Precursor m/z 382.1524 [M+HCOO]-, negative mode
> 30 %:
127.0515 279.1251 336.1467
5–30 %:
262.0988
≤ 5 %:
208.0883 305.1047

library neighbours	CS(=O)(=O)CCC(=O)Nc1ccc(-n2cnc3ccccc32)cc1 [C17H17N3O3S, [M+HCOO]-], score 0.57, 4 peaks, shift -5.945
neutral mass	337.1539
formula	C18H19N5O2
neutral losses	CH2O2 (formic acid from the adduct) to 336.1467
smiles	CNC(=O)NCCC(=O)Nc1ccc(-n2ncc3ccccc32)cc1
instrument	Orbitrap ID-X
collision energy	NCE 15%
